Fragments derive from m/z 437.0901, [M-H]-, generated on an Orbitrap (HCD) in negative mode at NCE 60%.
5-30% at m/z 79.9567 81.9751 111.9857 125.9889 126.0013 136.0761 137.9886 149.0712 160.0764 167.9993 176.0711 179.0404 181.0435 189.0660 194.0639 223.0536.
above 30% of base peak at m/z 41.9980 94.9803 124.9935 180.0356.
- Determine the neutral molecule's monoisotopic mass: 438.0973
- Elemental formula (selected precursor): C19H16F3N4O3S-
- What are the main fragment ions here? 189.0660 C10H9N2O2-, 167.9993 C6H4N2O2S-, 136.0761 C8H10NO-, 125.9889 C4H2N2OS-, 111.9857 C4H2NOS-, 81.9751 C3NS-, 79.9567 O3S-, 41.9980 CNO-
- Peak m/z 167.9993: C6H4N2O2S-
- Going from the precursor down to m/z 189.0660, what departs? C9H7F3N2OS
- Notable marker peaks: 41.9980 = cyanate
- Best-fit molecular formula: C19H17F3N4O3S
- How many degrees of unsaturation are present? 12
- Notes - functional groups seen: amide; lactam; thioether; benzene ring; trifluoromethyl
- Suggested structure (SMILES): O=C(Cn1ncc2c(c1=O)N(CC1CC1)C(=O)CS2)Nc1ccccc1C(F)(F)F
